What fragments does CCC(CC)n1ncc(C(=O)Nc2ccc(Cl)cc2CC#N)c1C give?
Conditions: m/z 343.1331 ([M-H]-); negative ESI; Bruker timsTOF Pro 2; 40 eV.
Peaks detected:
81.046;14  151.124;62  165.023;100  191.002;55  239.013;15  254.037;19  255.044;56  325.124;51
CCS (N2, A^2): 189.3
